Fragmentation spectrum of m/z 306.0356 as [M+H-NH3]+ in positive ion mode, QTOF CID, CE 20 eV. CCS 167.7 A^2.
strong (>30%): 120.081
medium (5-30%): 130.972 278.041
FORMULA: C15H15ClN2O2S
FRAGMENTS: 278.041 C14H13ClNOS+; 130.972 C5H4ClS+; 120.081 C8H10N+
NEUTRAL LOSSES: CO (carbon monoxide) to 278.041
NAME: 2-[2-(5-chlorothiophen-2-yl)acetamido]-2-phenylpropanamide
SMILES: CC(NC(=O)Cc1ccc(Cl)s1)(C(N)=O)c1ccccc1
